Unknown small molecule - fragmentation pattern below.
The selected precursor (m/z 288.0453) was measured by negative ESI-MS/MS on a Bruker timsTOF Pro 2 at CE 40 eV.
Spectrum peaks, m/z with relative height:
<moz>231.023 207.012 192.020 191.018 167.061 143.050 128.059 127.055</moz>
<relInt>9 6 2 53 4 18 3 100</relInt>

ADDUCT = [M-H]-
FORMULA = C13H11N3O3S
SMILES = Cc1nonc1NS(=O)(=O)c1ccc2ccccc2c1
